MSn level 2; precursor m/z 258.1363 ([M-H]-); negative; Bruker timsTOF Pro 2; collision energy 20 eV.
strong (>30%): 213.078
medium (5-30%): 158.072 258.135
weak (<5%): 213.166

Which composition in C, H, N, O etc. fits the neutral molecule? C13H17N5O. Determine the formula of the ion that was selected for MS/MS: C13H16N5O-. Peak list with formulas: 213.078 C11H9N4O-, 158.072 C9H8N3-. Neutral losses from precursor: C2H7N (dimethylamine or ethylamine) to 213.078. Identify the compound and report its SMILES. CN(C)C(=O)NCCc1nc(-c2ccccc2)n[nH]1.
